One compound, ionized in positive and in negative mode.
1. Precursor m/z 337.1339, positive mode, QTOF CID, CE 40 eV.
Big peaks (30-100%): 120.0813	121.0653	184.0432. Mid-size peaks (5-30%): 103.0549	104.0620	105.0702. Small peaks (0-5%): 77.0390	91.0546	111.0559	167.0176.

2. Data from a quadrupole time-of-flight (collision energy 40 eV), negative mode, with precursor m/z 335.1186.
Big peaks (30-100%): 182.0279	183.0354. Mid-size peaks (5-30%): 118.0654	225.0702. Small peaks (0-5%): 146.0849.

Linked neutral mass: 336.1266 from 337.1339 as [M+H]+; 336.1259 from 335.1186 as [M-H]-
- What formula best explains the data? C15H20N4O3S
- Which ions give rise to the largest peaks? from the [M+H]+ precursor, 184.0432 C8H10NO2S+, 111.0559 C5H7N2O+, 105.0702 C8H9+, 104.0620 C8H8+, 103.0549 C8H7+
- Proposed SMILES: CC(c1ccc(S(N)(=O)=O)cc1)N(C)Cc1nc(C2CC2)no1
